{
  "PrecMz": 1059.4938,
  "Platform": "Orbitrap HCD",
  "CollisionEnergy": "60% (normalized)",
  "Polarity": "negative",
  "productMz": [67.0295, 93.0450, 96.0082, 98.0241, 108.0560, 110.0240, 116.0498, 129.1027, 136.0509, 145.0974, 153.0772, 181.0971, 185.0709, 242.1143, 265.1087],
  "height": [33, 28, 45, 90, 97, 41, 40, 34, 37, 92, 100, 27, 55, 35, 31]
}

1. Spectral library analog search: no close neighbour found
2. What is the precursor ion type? [M+Cl]-
3. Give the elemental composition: C50H68N14O10
4. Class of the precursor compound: Carboxylic acids and derivatives / Amino acids, peptides, and analogues
5. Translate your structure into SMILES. CCCCC(NC(C)=O)C(=O)NC1CC(=O)NCCCCC(C(=O)O)NC(=O)C(Cc2c[nH]c3ccccc23)NC(=O)C(CCCN=C(N)N)NC(=O)C(Cc2ccccc2)NC(=O)C(Cc2cnc[nH]2)NC1=O
6. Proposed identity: Bremelanotide
